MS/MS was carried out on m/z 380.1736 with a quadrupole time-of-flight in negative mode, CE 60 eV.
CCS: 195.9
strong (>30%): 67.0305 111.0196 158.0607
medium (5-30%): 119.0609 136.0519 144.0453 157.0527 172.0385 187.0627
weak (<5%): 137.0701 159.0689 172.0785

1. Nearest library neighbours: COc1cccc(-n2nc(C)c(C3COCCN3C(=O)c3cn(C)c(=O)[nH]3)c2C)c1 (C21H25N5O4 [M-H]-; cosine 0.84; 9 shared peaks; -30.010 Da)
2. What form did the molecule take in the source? [M-H]-
3. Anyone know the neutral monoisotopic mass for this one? 381.1801
4. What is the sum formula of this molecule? C20H23N5O3
5. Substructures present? amide; methoxy; benzene ring; morpholine; pyrazole
6. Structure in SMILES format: COc1cccc(-n2nc(C)c(C3COCCN3C(=O)c3cc[nH]n3)c2C)c1
7. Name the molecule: 3-[1-(3-methoxyphenyl)-3,5-dimethyl-1H-pyrazol-4-yl]-4-(1H-pyrazole-3-carbonyl)morpholine
